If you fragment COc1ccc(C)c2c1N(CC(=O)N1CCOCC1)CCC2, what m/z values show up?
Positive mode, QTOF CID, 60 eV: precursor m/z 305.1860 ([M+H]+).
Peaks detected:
{"productMz": [174.092, 162.092, 146.060, 147.068, 117.070, 160.076, 145.065, 144.081, 190.123, 158.097, 118.068, 132.081, 115.055, 134.060, 91.054, 105.070, 131.073, 134.097, 130.065, 135.080],
 "I": [100, 44, 19, 13, 11, 9, 8, 7, 6, 6, 4, 3, 3, 3, 3, 3, 3, 3, 2, 2],
 "ion": ["C11H12NO+", "C10H12NO+", "C9H8NO+", "C9H9NO+", "C9H9+", "C10H10NO+", "C10H9O+", "C10H10N+", "C12H16NO+", "C11H12N+", "", "C9H10N+", "C9H7+", "C8H8NO+", "C7H7+", "C8H9+", "C9H9N+", "C9H12N+", "C9H8N+", "C9H11O+"]}
